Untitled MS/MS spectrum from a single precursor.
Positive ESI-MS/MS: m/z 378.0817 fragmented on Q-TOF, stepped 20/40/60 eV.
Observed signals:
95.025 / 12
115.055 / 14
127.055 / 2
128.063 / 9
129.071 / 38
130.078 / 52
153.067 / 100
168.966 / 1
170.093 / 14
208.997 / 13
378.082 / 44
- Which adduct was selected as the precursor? [M+H]+
- Identify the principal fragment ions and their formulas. 153.067 C7H9N2O2+, 130.078 C10H10+, 129.071 C10H9+
- Fragment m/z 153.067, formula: C7H9N2O2+
- Molecular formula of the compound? C17H20BrN3O2
- RDB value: 9
- Which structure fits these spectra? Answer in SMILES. COCCn1ccc(C(=O)NC2CC(c3ccc(Br)cc3)C2)n1
- Identify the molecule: 1-(2-methoxyethyl)-N-[(1r,3r)-3-(4-bromophenyl)cyclobutyl]-1H-pyrazole-3-carboxamide
